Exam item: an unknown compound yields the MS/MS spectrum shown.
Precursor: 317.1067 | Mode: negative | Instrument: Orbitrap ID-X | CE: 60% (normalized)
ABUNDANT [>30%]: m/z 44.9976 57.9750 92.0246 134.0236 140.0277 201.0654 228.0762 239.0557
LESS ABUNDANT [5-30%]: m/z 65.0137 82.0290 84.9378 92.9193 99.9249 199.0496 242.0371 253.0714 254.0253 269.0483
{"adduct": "[M-H]-", "precursor_ion": "C15H17N4O2S-", "formula": "C15H18N4O2S", "rdbe": "9", "smiles": "COc1ccc(NC(C)=O)cc1Nc1nc(SC)ncc1C"}
